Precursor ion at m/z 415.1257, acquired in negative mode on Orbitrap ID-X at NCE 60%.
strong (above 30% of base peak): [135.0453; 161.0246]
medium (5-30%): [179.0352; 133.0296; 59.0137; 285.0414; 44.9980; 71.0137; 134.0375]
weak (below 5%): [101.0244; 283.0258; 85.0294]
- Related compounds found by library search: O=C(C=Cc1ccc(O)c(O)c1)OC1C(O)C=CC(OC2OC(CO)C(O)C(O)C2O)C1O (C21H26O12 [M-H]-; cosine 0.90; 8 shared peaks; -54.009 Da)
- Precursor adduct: [M-H]-
- Neutral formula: C18H24O11
- Structure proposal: O=C(C=Cc1ccc(O)c(O)c1)OCC(O)COC1OC(CO)C(O)C(O)C1O
- Compound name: Regaloside C
